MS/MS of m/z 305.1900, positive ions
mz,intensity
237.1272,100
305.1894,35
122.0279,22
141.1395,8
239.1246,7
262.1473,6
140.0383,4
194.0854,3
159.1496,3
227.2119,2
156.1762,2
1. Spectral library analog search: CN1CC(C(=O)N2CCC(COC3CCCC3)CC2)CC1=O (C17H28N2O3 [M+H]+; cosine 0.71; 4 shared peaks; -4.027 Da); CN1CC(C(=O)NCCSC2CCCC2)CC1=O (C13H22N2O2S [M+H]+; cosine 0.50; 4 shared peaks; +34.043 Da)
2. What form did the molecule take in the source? [M+H]+
3. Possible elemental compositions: C14H28N2O3S (+2.2 ppm), C9H23F3N6O2 (-2.4 ppm), C19H25FO2 (-3.7 ppm), C16H26F2O3 (-7.5 ppm); 14 CHNOPSFCl formulas within 10 ppm
4. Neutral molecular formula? C14H28N2O3S
5. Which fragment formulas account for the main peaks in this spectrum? 237.1272 C9H21N2O3S+; 141.1395 C8H17N2+; 122.0279 C3H8NO2S+
6. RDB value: 2
7. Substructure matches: amide, sulfonamide
8. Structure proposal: CC(C)CCN(C(=O)CN(C)S(C)(=O)=O)C1CCCC1
9. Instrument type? Bruker timsTOF Pro 2
10. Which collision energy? 20 eV
11. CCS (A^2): 174.2
